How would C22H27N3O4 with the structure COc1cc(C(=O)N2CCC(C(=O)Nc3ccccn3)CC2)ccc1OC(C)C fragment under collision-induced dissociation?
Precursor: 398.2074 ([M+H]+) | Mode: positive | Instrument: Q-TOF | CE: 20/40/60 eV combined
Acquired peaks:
INTENSE (>30%): m/z 151.039 [C8H7O3+] 193.087 [C11H13O3+]
MODERATE (5-30%): m/z 108.021 123.045 [C7H7O2+] 398.208 [C22H28N3O4+]
FAINT (<5%): m/z 77.039 [C6H5+]
